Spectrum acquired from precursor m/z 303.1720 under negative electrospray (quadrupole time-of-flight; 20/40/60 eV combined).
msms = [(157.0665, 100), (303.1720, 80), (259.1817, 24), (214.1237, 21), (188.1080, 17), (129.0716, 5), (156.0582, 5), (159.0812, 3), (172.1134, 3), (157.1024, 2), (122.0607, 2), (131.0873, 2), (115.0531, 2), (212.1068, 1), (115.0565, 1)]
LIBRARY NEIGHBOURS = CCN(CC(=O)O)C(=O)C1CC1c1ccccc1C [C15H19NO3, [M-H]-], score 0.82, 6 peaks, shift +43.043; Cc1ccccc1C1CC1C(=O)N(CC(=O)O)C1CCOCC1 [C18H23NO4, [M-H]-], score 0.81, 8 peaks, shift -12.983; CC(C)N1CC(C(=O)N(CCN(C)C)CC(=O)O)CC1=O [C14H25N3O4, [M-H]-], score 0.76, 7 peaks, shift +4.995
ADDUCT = [M-H]-
FORMULA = C17H24N2O3
NAME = 2-{N-[2-(dimethylamino)ethyl]-1-[2-(2-methylphenyl)cyclopropyl]formamido}acetic acid
SMILES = Cc1ccccc1C1CC1C(=O)N(CCN(C)C)CC(=O)O
